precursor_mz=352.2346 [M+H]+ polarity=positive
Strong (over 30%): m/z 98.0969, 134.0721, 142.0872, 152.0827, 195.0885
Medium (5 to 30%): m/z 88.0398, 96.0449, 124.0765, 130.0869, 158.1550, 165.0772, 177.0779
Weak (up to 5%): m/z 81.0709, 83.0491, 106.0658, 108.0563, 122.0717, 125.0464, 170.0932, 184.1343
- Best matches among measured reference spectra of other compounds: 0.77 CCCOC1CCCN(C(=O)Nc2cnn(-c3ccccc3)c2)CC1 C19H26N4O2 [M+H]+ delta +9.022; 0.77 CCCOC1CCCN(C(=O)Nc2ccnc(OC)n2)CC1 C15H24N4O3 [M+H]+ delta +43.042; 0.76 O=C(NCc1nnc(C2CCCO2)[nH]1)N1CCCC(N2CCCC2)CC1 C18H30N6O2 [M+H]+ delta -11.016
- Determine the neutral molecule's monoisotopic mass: 351.2270
- MolecularFormula: C17H29N5O3
- Formula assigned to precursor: C17H30N5O3+
- What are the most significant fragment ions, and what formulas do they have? 195.0885 C8H11N4O2+, 177.0779 C8H9N4O+, 158.1550 C9H20NO+, 152.0827 C7H10N3O+, 142.0872 C7H12NO2+, 134.0721 C7H8N3+, 98.0969 C6H12N+, 96.0449 C5H6NO+
- Proposed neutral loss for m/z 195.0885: C9H19NO
- Anyone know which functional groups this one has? urea
- What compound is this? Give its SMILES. CCCOC1CCCN(C(=O)NCc2nnc(C3CCCO3)[nH]2)CC1
- Instrument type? Bruker timsTOF Pro 2
- Energy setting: 40 eV
- CCS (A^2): 185.9
